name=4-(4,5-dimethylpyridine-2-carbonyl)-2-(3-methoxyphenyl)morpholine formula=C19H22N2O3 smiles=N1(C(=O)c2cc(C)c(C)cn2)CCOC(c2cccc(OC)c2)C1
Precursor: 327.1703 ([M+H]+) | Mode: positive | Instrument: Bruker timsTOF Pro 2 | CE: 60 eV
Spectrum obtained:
m/z 77.0398 454 | 79.0554 388 | 91.0552 51 | 106.0659 999 | 115.0552 32 | 116.0620 24 | 124.0767 51 | 144.0581 31 | 146.0611 38 | 195.1048 25 | 222.1157 62
